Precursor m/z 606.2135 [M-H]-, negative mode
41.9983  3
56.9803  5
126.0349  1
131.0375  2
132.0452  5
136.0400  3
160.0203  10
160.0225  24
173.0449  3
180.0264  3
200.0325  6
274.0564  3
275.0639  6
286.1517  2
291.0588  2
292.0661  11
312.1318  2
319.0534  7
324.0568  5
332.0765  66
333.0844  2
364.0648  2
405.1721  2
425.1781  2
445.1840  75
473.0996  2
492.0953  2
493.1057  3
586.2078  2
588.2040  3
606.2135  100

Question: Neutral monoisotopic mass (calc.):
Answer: 607.2229
Question: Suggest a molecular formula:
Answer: C32H32F3N5O2S
Question: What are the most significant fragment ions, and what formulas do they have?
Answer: 200.0325 C9H5F3NO-, 160.0225 C9H6NS-, 132.0452 C8H6NO-
Question: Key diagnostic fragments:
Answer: 41.9983 = cyanate
Question: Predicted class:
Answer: Benzene and substituted derivatives / Anilides
Question: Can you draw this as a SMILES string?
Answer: CCN1CCN(Cc2ccc(NC(=O)c3ccc(C)c(NC(=O)c4cncc(-c5cccs5)c4)c3)cc2C(F)(F)F)CC1
Question: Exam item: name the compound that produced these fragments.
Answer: ALW-II-41-27
Question: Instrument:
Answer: Orbitrap ID-X, MSn scans merged into one pseudo-MS2
Question: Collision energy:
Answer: merged NCE 20/40/45/60
